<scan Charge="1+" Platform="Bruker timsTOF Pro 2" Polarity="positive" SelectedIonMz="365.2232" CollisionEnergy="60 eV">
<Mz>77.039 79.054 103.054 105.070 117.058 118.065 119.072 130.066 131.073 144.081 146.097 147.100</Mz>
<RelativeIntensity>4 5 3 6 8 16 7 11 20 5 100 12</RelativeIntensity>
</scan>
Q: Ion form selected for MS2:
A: [M+H]+
Q: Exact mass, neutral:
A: 364.2151
Q: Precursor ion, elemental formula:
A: C23H29N2O2+
Q: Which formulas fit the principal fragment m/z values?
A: 146.097 C10H12N+; 131.073 C9H9N+; 118.065 C8H8N+
Q: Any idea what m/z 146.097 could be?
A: C10H12N+
Q: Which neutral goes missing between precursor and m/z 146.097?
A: C13H17NO2
Q: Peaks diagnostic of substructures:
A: 77.039 = phenyl
Q: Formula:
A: C23H28N2O2
Q: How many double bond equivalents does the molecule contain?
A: 11
Q: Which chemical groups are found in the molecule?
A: amide; aniline nitrogen; benzene ring
Q: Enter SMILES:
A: CC(C(=O)NCC1(c2ccccc2)CCOCC1)N1CCc2ccccc21
